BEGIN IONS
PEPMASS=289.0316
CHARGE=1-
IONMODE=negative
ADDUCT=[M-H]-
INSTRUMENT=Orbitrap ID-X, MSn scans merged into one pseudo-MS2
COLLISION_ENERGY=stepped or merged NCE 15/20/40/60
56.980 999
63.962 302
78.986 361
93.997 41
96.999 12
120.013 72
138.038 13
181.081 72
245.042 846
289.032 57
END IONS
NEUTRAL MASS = 290.0395
FORMULA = C10H14N2O4S2
SMILES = CS(=O)(=O)N1CCC(c2ncc(C(=O)O)s2)CC1
